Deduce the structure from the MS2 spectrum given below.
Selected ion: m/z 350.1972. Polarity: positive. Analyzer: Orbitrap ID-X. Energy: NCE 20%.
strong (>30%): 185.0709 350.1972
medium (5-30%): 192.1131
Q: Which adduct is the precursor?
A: [M+H]+
Q: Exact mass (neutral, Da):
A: 349.1903
Q: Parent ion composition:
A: C20H24N5O+
Q: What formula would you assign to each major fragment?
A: 192.1131 C10H14N3O+, 185.0709 C11H9N2O+
Q: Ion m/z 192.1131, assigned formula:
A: C10H14N3O+
Q: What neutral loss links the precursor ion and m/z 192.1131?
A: C10H10N2
Q: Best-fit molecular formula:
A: C20H23N5O
Q: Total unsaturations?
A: 12
Q: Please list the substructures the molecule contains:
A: amide; benzene ring; piperidine; pyrazole
Q: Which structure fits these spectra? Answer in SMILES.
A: Cn1nc(-c2ccccc2)cc1C(=O)N1CCC(c2ccnn2C)CC1
Q: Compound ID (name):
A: 4-(1-methyl-1H-pyrazol-5-yl)-1-(1-methyl-3-phenyl-1H-pyrazole-5-carbonyl)piperidine
